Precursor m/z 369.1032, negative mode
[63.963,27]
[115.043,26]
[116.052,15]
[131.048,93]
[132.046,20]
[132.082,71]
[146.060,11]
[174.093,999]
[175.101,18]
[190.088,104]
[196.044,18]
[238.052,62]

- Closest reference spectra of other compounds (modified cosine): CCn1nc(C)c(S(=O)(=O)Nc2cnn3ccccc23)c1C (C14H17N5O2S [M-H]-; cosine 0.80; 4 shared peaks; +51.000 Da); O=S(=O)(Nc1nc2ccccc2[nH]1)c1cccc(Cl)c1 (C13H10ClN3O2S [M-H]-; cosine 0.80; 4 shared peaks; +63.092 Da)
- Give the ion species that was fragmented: [M-H]-
- Formulas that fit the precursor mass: C18H18N4O3S (+1.4 ppm), C13H24FN2O5PS (-6.2 ppm), C11H23N4O6PS (+7.8 ppm); 124 CHNOPSFCl formulas within 10 ppm
- Write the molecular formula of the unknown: C18H18N4O3S
- Which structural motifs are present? amide; aniline nitrogen; sulfonamide; benzene ring; pyrazole
- SMILES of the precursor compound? CC(=O)N1c2ccc(S(=O)(=O)Nc3cccc4cn[nH]c34)cc2CC1C
- Name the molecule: 1-acetyl-N-(1H-indazol-7-yl)-2-methyl-2,3-dihydro-1H-indole-5-sulfonamide
- Instrument: Bruker timsTOF Pro 2
- CE: 60 eV
- Collision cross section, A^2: 187.3
